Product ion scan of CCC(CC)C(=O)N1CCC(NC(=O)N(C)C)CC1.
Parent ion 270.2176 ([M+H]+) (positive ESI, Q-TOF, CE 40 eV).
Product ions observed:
strong (>30%): 84.0819 [C5H10N+] 127.0876 [C6H11N2O+]
medium (5-30%): 72.0463 [C3H6NO+]
weak (<5%): 82.0669 [C5H8N+] 138.0936
CCS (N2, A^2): 164.6
